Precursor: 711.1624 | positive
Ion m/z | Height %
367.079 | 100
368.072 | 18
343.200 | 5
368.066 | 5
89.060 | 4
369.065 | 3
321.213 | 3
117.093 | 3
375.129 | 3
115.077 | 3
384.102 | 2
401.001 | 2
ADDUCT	[2M+Na]+
FORMULA	C14H20N2O4S2
NAME	N-[1-(oxolane-2-carbonyl)piperidin-4-yl]thiophene-2-sulfonamide
SMILES	O=C(C1CCCO1)N1CCC(NS(=O)(=O)c2cccs2)CC1
INSTRUMENT	Bruker timsTOF Pro 2
COLLISION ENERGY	40 eV
CCS	243.7
